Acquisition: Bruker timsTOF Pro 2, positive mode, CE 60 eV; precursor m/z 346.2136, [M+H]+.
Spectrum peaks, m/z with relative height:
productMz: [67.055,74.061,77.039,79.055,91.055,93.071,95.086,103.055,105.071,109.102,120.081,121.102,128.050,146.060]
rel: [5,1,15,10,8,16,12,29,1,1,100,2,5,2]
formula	C19H27N3O3
precursor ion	C19H28N3O3+
smiles	NC(=O)NC(Cc1ccccc1)C(=O)NC1CCOC2(CCCC2)C1
